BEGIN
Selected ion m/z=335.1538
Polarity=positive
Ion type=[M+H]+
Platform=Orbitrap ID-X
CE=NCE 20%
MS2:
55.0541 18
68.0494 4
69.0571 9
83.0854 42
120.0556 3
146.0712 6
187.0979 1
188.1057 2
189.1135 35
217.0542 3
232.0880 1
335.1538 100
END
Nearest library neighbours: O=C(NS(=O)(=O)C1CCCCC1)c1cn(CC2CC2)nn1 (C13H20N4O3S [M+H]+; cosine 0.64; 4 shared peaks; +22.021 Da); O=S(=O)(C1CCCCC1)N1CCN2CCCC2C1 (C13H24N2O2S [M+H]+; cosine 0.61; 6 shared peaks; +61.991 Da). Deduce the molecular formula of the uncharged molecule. C16H22N4O2S. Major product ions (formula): 189.1135 C10H13N4+, 146.0712 C8H8N3+, 83.0854 C6H11+, 69.0571 C4H7N+, 55.0541 C4H7+. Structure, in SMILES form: N#Cc1ccnc(N2CCN(S(=O)(=O)CC3CCCC3)CC2)c1.
